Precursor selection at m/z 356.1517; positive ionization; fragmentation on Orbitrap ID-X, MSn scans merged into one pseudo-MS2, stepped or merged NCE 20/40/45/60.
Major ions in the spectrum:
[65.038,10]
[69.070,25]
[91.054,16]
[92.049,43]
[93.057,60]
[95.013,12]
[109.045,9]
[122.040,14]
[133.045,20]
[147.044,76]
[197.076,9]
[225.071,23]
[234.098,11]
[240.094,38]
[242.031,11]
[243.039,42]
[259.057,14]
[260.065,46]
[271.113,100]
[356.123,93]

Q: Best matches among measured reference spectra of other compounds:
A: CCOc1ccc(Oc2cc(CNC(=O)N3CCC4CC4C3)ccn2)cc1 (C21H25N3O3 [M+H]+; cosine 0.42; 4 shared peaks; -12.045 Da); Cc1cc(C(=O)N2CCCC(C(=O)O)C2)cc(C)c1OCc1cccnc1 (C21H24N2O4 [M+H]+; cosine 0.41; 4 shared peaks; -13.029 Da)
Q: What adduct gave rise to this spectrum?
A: [M+H]+
Q: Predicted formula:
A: C18H18FN5O2
Q: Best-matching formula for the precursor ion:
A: C18H19FN5O2+
Q: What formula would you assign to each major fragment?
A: 271.113 C17H16FO2+; 147.044 C9H7O2+; 133.045 C9H6F+
Q: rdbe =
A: 12
Q: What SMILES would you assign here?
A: COc1ccc(C2CC(c3ccccc3F)N3NN=NC3=N2)cc1OC
